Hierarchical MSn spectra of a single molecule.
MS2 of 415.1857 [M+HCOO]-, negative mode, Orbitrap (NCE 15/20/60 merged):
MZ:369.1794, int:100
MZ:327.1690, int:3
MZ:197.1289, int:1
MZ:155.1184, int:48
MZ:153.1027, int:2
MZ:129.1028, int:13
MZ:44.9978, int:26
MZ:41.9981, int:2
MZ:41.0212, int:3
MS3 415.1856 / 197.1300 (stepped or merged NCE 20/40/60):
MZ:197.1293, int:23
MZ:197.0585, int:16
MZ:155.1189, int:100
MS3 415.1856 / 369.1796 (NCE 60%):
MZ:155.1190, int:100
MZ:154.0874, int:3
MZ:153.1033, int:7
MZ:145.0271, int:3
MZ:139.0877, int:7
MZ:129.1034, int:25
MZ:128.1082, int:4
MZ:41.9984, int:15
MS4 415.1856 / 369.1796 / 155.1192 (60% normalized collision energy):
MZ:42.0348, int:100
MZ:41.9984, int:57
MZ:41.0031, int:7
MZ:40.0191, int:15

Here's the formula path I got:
C20H26F3N2O4-, minus C10H9F3O2 gives C10H17N2O2-
C20H26F3N2O4-, minus CH2O2 gives C19H24F3N2O2-, minus C11H9F3O gives C8H15N2O-
formula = C19H25F3N2O2
smiles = CCC(C)C(NC(C)=O)C(=O)NC1CC(c2ccc(C(F)(F)F)cc2)C1
